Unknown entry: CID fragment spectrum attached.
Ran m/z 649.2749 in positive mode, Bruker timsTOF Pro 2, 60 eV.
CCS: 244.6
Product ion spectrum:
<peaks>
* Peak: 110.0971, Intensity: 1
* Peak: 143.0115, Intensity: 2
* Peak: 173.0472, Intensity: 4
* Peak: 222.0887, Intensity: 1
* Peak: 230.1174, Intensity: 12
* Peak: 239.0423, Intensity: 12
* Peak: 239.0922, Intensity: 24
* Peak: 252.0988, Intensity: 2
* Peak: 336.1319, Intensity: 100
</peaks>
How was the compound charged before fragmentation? [2M+Na]+
Suggest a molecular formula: C17H19N3O3
What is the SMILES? C(Oc1ccccc1C(=O)N1CC2CCC1C2)c1noc(C)n1
